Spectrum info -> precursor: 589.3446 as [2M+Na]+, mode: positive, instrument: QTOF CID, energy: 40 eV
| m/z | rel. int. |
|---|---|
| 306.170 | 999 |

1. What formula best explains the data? C15H25NO4
